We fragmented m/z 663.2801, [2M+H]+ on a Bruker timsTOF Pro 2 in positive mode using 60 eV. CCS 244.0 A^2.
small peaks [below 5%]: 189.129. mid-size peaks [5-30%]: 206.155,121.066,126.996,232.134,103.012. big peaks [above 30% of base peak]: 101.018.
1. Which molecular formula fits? C17H21N3O2S
2. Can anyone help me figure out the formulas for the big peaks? 232.134 C14H18NO2+; 206.155 C13H20NO+; 126.996 C4H3N2OS+; 121.066 C8H9O+; 101.018 C3H5N2S+
3. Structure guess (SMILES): COc1ccc(C2CCCCCN2C(=O)Nc2nccs2)cc1
